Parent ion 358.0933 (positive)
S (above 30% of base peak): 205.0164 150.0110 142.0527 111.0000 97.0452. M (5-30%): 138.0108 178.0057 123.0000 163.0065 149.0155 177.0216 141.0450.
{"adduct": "[M+H]+", "formula": "C16H15ClF3N3O", "precursor_ion": "C16H16ClF3N3O+", "smiles": "O=C(c1cnn(-c2cccc(Cl)c2)c1)N1CCC(C(F)(F)F)CC1", "instrument": "Bruker timsTOF Pro 2", "collision_energy": "60 eV", "ccs": "184.2"}
